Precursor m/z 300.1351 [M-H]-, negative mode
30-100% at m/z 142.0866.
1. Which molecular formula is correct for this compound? C16H19N3O3
2. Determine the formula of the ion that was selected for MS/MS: C16H18N3O3-
3. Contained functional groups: carboxylic acid, amide, pyridine, piperidine, pyrazole
4. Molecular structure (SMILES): CC1(C(=O)O)CCCN(C(=O)Cc2cnn3ccccc23)C1
5. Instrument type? Orbitrap ID-X
6. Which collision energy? 60% (normalized)
